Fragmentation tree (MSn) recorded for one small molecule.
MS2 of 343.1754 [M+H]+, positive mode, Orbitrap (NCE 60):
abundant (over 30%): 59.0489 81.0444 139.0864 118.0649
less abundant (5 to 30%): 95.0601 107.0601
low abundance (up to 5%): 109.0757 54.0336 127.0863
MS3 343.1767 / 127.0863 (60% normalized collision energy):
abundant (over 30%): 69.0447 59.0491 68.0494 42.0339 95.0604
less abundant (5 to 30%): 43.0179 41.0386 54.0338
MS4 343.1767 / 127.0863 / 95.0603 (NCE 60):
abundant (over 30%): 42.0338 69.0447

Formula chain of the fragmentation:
C18H23N4O3+, minus C12H12N2O2 gives C6H11N2O+, minus CH4O gives C5H7N2+
FORMULA: C18H22N4O3
SMILES: COCCn1cc(CNC(=O)C2Cc3ccccc3N2C(C)=O)cn1
